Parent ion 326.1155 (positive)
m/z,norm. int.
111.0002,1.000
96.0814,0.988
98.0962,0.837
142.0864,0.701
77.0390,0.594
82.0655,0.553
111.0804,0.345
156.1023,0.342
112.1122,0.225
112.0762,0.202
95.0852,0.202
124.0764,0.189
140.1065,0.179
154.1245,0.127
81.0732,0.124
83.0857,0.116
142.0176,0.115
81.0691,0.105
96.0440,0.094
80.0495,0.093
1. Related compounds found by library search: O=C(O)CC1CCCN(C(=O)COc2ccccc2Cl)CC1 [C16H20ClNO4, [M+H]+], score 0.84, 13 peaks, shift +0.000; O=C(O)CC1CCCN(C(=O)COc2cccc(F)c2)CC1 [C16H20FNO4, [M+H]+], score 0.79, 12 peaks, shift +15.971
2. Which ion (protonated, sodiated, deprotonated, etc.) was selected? [M+H]+
3. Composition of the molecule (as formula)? C16H20ClNO4
4. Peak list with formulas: 142.0864 C7H12NO2+, 111.0002 C6H4Cl+, 98.0962 C6H12N+, 96.0814 C6H10N+, 77.0390 C6H5+
5. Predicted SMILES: O=C(O)CC1CCCN(C(=O)COc2ccc(Cl)cc2)CC1
6. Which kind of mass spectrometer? Bruker timsTOF Pro 2
7. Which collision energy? 60 eV
8. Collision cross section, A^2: 178.1
